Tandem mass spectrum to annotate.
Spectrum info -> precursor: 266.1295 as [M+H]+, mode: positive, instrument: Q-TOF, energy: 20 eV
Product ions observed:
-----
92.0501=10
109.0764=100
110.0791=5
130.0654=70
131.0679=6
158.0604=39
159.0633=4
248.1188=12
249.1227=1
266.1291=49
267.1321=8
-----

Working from [M+H]+: M = 266.1295 - 1.0073 = 265.1222 Da.
Considering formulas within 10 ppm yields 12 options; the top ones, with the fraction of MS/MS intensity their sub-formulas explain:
C8H17ClFN7 +1.6 ppm, 82%
C13H16FN3O2 -1.6 ppm, 82%
C16H15N3O +2.7 ppm, 87%
m/z 248.1188 -> C16H14N3+ (from C16H15N3O); no match within C8H17ClFN7.
Since C16H15N3O explains more fragment intensity than any rival, it was chosen (+2.7 ppm, RDBE 11).
What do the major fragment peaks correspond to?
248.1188 C16H14N3+, loss of water (H2O)
158.0604 C10H8NO+, loss of C6H8N2
130.0654 C9H8N+, loss of C7H8N2O; indolylmethyl (quinolinium)
109.0764 C6H9N2+, loss of C10H7NO
92.0501 C6H6N+, loss of C10H10N2O
These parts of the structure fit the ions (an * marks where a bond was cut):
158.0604 *C(=O)Cc1c[nH]c2ccccc12
130.0654 *Cc1c[nH]c2ccccc12
109.0764 *NCc1ccccn1
92.0501 *Cc1ccccn1
In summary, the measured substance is O=C(Cc1c[nH]c2ccccc12)NCc1ccccn1, of composition C16H15N3O.
